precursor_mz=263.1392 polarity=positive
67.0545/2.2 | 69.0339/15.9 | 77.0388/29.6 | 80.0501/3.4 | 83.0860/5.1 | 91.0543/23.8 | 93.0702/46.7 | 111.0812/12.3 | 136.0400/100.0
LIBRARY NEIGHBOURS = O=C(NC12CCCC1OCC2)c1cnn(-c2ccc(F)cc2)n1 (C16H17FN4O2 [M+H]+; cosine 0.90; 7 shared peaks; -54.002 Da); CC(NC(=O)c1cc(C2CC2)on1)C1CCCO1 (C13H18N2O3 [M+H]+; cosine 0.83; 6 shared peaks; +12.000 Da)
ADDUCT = [M+H-CH3OH]+
CANDIDATE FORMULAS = C15H22N2O4 (+0.6 ppm), C13H27FN2S2 (-6.2 ppm), C13H21F3N2O2 (+8.9 ppm); 21 CHNOPSFCl formulas within 10 ppm
FORMULA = C15H22N2O4
SMILES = COC(=O)C(CNC(=O)c1cc(C2CC2)on1)CC(C)C
INSTRUMENT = Bruker timsTOF Pro 2
COLLISION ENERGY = 40 eV
CCS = 164.6
